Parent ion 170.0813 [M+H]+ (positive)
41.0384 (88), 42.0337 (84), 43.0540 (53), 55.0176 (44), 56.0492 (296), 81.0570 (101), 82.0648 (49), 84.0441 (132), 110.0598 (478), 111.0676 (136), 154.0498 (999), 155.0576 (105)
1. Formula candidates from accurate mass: C8H11NO3 (+0.8 ppm), C6H13F2NS (+2.1 ppm)
2. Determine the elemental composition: C8H11NO3
3. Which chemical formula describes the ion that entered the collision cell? C8H12NO3+
4. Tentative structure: Cc1nc(C(C)C)oc1C(=O)O
5. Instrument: Orbitrap ID-X
6. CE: 60% (normalized)
